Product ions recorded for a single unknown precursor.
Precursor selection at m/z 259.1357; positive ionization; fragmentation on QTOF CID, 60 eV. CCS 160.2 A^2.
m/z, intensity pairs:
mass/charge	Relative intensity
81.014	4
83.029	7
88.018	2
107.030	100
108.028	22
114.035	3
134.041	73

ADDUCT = [M+H]+
FORMULA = C14H15FN4
GROUPS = secondary amine, nitrile, benzene ring, pyrazole, aryl fluoride
SMILES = CC(Cn1cccn1)NCc1cc(C#N)ccc1F
